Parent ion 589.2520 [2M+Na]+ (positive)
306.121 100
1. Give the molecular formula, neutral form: C16H17N3O2
2. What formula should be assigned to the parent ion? C32H34N6NaO4+
3. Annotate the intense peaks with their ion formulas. 306.121 C16H17N3NaO2+
4. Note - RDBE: 10
5. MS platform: Bruker timsTOF Pro 2
6. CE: 20/40/60 eV combined
7. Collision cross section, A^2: 235.2
